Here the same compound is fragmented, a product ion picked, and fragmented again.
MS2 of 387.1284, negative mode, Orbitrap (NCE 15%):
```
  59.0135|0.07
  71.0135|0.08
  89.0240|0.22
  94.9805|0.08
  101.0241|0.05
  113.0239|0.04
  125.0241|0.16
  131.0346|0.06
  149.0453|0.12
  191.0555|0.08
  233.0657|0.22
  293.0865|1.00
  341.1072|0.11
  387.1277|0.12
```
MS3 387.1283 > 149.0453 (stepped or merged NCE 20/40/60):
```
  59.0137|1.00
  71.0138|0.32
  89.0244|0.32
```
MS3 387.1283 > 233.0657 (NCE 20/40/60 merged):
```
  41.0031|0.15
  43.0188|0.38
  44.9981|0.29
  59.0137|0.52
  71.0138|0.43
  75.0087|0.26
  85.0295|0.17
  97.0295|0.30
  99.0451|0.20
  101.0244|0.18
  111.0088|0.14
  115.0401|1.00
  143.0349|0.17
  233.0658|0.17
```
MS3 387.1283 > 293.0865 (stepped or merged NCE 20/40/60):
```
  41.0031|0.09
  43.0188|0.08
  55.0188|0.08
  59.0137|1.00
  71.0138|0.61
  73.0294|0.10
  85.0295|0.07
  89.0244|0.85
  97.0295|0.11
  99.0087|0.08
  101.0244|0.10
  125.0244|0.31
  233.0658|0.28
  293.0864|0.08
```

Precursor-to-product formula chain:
C17H23O10- -(C12H14O5)-> C5H9O5-
C17H23O10- -(C8H10O3)-> C9H13O7-
C17H23O10- -(C6H6O)-> C11H17O9-
PRECURSOR_TYPE:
[M-H]-
From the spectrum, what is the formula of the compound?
C17H24O10
Canonical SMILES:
OCC1(O)COC(OCC2OC(Oc3ccccc3)C(O)C(O)C2O)C1O
